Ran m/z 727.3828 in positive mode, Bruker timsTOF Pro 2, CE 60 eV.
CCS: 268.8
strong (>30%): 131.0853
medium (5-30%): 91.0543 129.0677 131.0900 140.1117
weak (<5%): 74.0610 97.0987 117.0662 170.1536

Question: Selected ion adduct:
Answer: [2M+H]+
Question: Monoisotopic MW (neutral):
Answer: 363.1868
Question: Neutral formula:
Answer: C20H29NO3S
Question: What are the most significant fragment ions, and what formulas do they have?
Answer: 131.0853 C10H11+; 91.0543 C7H7+
Question: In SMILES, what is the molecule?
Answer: CC1CCCCC1NC(=O)C(C)S(=O)(=O)Cc1ccccc1C1CC1
